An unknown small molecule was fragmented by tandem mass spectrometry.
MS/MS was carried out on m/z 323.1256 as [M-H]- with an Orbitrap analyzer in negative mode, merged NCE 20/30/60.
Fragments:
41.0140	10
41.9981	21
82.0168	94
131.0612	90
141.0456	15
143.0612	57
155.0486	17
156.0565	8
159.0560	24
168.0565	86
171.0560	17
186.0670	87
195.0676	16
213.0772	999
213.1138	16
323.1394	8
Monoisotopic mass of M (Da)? 324.1335. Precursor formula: C16H15N6O2-. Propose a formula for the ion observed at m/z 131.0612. C8H7N2-. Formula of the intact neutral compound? C16H16N6O2. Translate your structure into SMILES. c1cccc2nc(C3=C(O)CN(CCc4nc(C)no4)C3=N)[nH]c12.
